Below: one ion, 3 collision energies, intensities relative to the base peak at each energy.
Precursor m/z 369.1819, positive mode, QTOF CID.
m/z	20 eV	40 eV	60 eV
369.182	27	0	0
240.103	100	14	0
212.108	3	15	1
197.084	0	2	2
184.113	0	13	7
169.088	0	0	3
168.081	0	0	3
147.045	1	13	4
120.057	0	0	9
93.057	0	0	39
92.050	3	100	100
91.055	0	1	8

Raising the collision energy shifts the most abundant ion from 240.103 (C15H14NO2+) to 92.050 (C6H6N+).
- Adduct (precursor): [M+H]+
- Annotate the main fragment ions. 240.103 C15H14NO2+, 212.108 C14H14NO+, 184.113 C13H14N+, 147.045 C9H7O2+, 93.057 C6H7N+, 92.050 C6H6N+
- What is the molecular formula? C21H24N2O4
- Structure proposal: C1(C(=O)O)CCCN(C(=O)c2cc(C)c(OCc3cccnc3)c(C)c2)C1
